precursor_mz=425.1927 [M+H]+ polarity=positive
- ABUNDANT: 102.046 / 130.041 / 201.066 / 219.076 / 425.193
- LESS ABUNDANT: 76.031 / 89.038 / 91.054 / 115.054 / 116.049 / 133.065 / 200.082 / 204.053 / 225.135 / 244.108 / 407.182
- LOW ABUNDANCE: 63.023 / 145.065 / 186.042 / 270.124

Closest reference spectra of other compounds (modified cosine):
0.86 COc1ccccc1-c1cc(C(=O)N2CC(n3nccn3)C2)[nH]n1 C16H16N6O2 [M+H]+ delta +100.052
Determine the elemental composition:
C21H24N6O4
Which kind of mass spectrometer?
Orbitrap ID-X, MSn scans merged into one pseudo-MS2
CE:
merged NCE 20/30/40/60
